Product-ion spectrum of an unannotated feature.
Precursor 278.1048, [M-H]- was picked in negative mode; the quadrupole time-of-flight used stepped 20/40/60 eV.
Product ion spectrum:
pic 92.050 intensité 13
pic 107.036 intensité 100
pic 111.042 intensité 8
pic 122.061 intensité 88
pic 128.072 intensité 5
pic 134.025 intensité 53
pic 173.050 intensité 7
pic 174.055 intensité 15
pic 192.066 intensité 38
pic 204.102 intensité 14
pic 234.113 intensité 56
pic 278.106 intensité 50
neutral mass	279.1107
precursor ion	C14H16NO5-
fragments	234.113 C13H16NO3-, 204.102 C12H14NO2-, 192.066 C10H10NO3-, 174.055 C10H8NO2-, 173.050 C10H7NO2-, 134.025 C7H4NO2-, 122.061 C7H8NO-, 92.050 C6H6N-
neutral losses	CO2 (carbon dioxide) to 234.113
formula	C14H17NO5
rdbe	7
groups	carboxylic acid; amide; methoxy; benzene ring
smiles	COc1cc(NC(=O)C2CCC(C)O2)ccc1C(=O)O
